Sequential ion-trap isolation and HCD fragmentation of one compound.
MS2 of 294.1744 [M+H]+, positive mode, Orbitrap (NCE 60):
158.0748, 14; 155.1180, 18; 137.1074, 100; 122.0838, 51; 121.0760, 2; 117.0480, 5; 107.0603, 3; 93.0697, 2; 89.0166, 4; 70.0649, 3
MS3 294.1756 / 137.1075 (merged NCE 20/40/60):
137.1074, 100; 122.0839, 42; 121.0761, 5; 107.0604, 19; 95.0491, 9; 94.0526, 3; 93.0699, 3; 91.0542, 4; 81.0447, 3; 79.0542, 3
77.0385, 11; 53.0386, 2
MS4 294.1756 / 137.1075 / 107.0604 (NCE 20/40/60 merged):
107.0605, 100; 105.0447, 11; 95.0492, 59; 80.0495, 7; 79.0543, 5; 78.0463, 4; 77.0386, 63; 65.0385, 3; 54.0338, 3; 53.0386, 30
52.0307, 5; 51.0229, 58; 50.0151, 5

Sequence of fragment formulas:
C14H24N5S+, minus C6H11N3S gives C8H13N2+, minus C2H6 gives C6H7N2+
{"formula": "C14H23N5S", "smiles": "CCCc1nsc(N(C)Cc2cc(C(C)(C)C)n[nH]2)n1"}
